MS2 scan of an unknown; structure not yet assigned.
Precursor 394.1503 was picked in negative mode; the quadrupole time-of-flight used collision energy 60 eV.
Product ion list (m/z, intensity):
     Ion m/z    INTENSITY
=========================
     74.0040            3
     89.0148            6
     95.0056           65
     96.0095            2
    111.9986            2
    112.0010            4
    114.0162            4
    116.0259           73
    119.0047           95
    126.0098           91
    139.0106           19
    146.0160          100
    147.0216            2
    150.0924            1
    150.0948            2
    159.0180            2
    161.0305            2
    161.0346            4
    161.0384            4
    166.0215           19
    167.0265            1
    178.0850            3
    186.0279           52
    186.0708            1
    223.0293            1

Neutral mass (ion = [M-H]-): 394.1503 + 1.0073 = 395.1576 Da.
Formula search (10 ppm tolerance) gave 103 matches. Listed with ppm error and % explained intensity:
C20H24ClF2N3O -0.1 ppm, 98%
C19H24F2N3O2P +0.4 ppm, 99%
C18H20F3N5O2 +1.7 ppm, 100%
The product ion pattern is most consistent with C18H20F3N5O2 (mass error +1.7 ppm, RDBE 10).
Reading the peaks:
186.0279 C7H3F3N3-, loss of C11H16N2O2
166.0215 C7H2F2N3-, loss of C11H17FN2O2
146.0160 C7HFN3-, loss of C11H18F2N2O2
116.0259 C6H2N3-, loss of C12H17F3N2O2
Q: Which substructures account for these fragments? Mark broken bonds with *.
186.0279 *c1nnc2ccc(C(F)(F)F)cn12
116.0259 *c1ccc2nnc(*)n2c1
Everything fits O=C(NCc1nnc2ccc(C(F)(F)F)cn12)C1CC(=O)N(C2CCCC2)C1, a C18H20F3N5O2 molecule.
